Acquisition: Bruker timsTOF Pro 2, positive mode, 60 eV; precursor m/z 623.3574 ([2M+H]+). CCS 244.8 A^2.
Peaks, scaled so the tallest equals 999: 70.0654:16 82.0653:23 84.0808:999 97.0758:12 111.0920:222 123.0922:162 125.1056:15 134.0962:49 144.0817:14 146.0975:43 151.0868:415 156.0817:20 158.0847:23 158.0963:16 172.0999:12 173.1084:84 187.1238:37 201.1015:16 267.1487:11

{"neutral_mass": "311.1746", "formula": "C17H21N5O", "fragments": "134.0962 C9H12N+; 84.0808 C5H10N+", "groups": "amide, secondary amine, benzene ring, pyrrolidine", "smiles": "Cc1ccc2c(c1)CCN2C(=O)c1cn(CC2CCCN2)nn1"}
